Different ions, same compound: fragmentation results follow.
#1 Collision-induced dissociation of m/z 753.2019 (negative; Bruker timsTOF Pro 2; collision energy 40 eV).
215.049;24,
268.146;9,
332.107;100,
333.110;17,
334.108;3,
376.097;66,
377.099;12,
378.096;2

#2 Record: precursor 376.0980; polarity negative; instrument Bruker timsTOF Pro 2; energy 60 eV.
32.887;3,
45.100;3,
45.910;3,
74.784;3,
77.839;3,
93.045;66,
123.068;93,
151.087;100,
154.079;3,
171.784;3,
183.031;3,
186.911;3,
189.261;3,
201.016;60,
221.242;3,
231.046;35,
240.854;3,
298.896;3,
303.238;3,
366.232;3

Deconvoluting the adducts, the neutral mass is 377.1046 from 753.2019 as [2M-H]-; 377.1053 from 376.0980 as [M-H]-.
Question: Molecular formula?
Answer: C17H19N3O5S
Question: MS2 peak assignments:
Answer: from the [M-H]- precursor, 151.087 C8H11N2O-; 93.045 C5H5N2-
Question: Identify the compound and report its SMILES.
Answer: O=C(O)c1cccc2c1N(S(=O)(=O)c1cnn(C3CCOCC3)c1)CC2
